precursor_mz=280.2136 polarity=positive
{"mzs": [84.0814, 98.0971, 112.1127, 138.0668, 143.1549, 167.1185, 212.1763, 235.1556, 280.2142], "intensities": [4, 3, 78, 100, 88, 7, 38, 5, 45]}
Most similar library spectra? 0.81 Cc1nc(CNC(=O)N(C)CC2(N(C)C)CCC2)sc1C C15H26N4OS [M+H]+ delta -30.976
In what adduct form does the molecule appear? [M+H]+
What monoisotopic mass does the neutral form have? 279.2059
Possible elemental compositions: C14H25N5O (+1.5 ppm), C11H26FN5O2 (-2.6 ppm), C12H30N3O2P (-4.4 ppm), C13H30ClN3O (-5.1 ppm), C13H29NO5 (+6.3 ppm)
Based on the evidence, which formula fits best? C14H25N5O
Which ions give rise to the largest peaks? 212.1763 C11H22N3O+; 167.1185 C9H15N2O+; 143.1549 C8H19N2+; 138.0668 C6H8N3O+; 112.1127 C7H14N+
Propose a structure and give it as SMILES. CN(CC1(N(C)C)CCC1)C(=O)NCCn1ccnc1
Instrument: Bruker timsTOF Pro 2
Which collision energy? 20 eV
Collision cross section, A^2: 158.3
